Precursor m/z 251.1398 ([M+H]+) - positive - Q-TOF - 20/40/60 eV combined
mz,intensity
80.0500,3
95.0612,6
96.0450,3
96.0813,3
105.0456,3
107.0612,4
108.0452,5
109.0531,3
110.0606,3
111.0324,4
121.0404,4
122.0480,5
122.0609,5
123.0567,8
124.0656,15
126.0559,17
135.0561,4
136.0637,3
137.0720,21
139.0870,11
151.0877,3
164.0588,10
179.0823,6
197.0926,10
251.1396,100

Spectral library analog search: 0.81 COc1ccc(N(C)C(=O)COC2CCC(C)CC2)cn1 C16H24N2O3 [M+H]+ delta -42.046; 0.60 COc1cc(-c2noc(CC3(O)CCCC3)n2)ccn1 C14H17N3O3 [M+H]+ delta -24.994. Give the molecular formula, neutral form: C13H18N2O3. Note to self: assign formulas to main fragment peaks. 164.0588 C8H8N2O2+; 139.0870 C7H11N2O+; 137.0720 C7H9N2O+; 126.0559 C6H8NO2+; 124.0656 C6H8N2O+. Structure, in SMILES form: COc1ccc(N(C)C(=O)COCC2CC2)cn1. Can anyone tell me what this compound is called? 2-(cyclopropylmethoxy)-N-(6-methoxypyridin-3-yl)-N-methylacetamide.
